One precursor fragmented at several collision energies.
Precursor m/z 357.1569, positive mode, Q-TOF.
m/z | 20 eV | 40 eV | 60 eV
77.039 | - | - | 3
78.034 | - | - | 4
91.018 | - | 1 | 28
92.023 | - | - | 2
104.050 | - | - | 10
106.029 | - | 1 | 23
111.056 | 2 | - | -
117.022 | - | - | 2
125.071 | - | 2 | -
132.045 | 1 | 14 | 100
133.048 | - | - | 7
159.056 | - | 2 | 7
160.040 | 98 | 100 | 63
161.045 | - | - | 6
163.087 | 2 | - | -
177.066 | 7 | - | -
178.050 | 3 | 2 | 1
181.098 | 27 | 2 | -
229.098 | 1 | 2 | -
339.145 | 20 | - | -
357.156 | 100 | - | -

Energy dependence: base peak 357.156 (C18H21N4O4+) at low CE -> 132.045 (C8H6NO+) at high CE.
1. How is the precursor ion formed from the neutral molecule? [M+H]+
2. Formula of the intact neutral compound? C18H20N4O4
3. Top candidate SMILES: CCn1cc(OC2COCC2NC(=O)c2cccc3oc(C)nc23)cn1
